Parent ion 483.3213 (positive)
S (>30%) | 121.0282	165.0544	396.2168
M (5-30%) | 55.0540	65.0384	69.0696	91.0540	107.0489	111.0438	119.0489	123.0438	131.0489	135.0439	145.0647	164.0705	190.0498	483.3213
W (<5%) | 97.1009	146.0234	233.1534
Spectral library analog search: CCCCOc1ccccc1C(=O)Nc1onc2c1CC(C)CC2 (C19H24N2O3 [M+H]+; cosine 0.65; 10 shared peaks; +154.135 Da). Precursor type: [M]+. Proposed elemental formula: C29H43N2O4+. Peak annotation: 396.2168 C24H30NO4+, 131.0489 C9H7O+, 121.0282 C7H5O2+, 119.0489 C8H7O+, 107.0489 C7H7O+, 69.0696 C5H9+, 65.0384 C5H5+, 55.0540 C4H7+. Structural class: Benzene and substituted derivatives / Anilides. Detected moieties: ester; amide; quaternary ammonium; benzene ring; long alkyl chain. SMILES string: CCCCCCCCOc1ccccc1C(=O)Nc1ccc(C(=O)OCC[N+](C)(CC)CC)cc1. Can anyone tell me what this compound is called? Otilonium. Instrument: Orbitrap ID-X, MSn scans merged into one pseudo-MS2. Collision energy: NCE 20/30/40/60 merged.
